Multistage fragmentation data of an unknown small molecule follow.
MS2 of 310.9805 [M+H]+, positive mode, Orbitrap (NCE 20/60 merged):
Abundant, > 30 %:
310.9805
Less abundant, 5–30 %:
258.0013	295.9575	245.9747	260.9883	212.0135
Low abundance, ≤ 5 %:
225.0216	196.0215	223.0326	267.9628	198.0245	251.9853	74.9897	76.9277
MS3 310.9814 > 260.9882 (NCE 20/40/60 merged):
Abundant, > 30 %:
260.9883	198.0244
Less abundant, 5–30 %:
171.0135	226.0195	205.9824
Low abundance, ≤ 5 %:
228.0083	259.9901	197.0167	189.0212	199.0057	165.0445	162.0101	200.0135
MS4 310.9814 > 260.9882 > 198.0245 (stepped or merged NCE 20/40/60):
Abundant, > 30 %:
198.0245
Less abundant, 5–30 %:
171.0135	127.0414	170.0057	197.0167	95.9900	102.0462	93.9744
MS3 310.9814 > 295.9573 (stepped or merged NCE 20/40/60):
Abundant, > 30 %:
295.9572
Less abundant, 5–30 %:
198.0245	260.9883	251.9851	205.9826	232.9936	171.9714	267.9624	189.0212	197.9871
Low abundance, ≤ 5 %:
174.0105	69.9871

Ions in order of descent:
C13H9Cl2N2OS+ -(CH3Cl)-> C12H6ClN2OS+
C13H9Cl2N2OS+ -(CH3)-> C12H6Cl2N2OS+
Question: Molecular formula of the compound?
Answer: C13H8Cl2N2OS
Question: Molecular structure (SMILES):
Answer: c1(SC)cc(-c2ccc(Cl)cc2Cl)[nH]c(=O)c1C#N
